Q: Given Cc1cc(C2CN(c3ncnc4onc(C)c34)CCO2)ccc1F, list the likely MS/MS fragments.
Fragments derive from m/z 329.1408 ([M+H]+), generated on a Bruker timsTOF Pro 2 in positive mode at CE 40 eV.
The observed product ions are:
Mass	rel. int.	annotation
123.061	897	C8H8F+
135.057	759
136.057	520	C8H7FN+
149.051	928
150.067	999
162.068	890
163.065	909
177.078	482
Collision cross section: 179.0
